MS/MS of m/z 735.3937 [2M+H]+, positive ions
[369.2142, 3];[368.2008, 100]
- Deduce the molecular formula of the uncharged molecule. C18H29N3O3S
- Instrument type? Bruker timsTOF Pro 2
- Collision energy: 40 eV
- Collision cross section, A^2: 267.2
